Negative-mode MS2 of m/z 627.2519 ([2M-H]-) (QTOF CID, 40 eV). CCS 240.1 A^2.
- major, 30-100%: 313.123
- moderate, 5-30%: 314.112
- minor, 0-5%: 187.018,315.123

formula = C14H22N2O4S
fragments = 187.018 C6H7N2O3S-
smiles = CCCC(CCC)C(=O)Nc1cc(S(N)(=O)=O)ccc1O
name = N-(2-hydroxy-5-sulfamoylphenyl)-2-propylpentanamide
